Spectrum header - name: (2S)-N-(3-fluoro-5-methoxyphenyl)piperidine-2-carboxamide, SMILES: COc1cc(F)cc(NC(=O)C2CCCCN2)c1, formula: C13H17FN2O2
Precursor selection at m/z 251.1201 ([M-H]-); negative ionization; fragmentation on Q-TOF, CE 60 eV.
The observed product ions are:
++ (5-30%): [89.003 [C6HO-] 98.017 109.009 [C6H2FO-]]
+++ (30-100%): [125.028 152.015 [C7H3FNO2-]]
Ion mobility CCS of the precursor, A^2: 160.5
